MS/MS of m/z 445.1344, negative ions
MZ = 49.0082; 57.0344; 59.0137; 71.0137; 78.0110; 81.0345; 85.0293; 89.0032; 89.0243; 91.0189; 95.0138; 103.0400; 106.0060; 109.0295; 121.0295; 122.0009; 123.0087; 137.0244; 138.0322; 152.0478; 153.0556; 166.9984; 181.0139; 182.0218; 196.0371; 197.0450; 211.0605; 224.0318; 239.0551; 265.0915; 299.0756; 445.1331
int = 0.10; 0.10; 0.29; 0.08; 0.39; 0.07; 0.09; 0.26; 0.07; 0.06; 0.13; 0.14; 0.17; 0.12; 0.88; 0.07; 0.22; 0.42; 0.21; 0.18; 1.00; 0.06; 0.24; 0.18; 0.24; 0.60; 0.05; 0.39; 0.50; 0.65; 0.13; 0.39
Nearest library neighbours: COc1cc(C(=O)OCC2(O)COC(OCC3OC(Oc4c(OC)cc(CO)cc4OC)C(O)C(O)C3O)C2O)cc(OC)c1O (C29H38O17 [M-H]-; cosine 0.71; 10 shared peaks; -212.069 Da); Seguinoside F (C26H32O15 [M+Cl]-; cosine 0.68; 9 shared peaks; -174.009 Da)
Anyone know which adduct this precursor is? [M-H]-
Which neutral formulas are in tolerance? C14H26ClF2N6O4P (+1.6 ppm), C19H26O12 (-1.7 ppm), C22H27N2O4PS (-2.8 ppm); 137 CHNOPSFCl formulas within 5 ppm
Empirical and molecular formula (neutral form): C19H26O12
Annotated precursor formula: C19H25O12-
Functional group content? carboxylic acid, ester, phenol, alcohol, methoxy, glycoside, benzene ring
Output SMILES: COc1cc(C(=O)OCC2OC(OC(C)(C)C(=O)O)C(O)C(O)C2O)cc(OC)c1O
Which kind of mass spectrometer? Orbitrap ID-X, MSn scans merged into one pseudo-MS2
Energy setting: stepped or merged NCE 20/30/40/60
